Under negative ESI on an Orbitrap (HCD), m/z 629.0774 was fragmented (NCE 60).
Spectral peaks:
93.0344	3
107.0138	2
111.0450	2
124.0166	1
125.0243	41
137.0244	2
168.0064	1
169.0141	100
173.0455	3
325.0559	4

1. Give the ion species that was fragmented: [M-H]-
2. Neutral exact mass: 630.0857
3. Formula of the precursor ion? C28H21O17-
4. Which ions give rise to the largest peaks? 325.0559 C14H13O9-; 169.0141 C7H5O5-; 125.0243 C6H5O3-
5. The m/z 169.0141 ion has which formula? C7H5O5-
6. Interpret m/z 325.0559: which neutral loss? C14H8O8
7. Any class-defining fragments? 169.0141 = gallate
8. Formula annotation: C28H22O17
9. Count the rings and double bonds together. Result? 18
10. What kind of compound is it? Phenylpropanoids and polyketides / Depsides and depsidones
11. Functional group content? carboxylic acid; ester; phenol; alcohol; benzene ring
12. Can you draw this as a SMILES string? O=C(O)C1=CC(O)C(O)C(OC(=O)c2cc(O)c(O)c(OC(=O)c3cc(O)c(O)c(OC(=O)c4cc(O)c(O)c(O)c4)c3)c2)C1
